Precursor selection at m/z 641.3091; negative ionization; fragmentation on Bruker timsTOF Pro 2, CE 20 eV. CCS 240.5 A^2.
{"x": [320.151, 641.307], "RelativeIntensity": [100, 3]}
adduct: [2M-H]-
formula: C17H23NO5
fragments: 320.151 C17H22NO5-
